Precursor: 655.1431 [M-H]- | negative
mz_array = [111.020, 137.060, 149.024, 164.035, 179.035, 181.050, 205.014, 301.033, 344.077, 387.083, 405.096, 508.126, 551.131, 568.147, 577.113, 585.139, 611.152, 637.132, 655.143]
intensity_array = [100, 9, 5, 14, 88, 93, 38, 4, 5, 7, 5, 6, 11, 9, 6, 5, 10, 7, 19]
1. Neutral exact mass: 656.1490
2. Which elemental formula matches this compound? C30H28N2O15
3. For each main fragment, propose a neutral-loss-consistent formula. 181.050 C9H9O4-; 179.035 C9H7O4-; 111.020 C4H3N2O2-
4. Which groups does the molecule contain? carboxylic acid; ester; phenol; methoxy; benzene ring; pyrimidine
5. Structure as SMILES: C=C(Oc1cc(C(=O)OCC2OC(n3ccc(=O)[nH]c3=O)C(OC(C)=O)C2OC(=O)c2c(C)cc(O)cc2OC)ccc1O)C(=O)O
6. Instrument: Orbitrap ID-X
7. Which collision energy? NCE 20
